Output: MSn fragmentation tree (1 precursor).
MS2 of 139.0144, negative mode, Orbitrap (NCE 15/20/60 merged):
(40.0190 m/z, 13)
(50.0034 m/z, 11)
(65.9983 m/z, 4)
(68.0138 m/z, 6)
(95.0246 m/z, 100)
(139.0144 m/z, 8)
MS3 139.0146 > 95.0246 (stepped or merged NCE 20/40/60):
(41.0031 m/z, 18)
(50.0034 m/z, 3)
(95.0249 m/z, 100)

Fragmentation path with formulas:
C5H3N2O3- -(CO2)-> C4H3N2O-
{"adduct": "[M-H]-", "formula": "C5H4N2O3", "smiles": "O=C(O)c1n[nH]ccc1=O"}
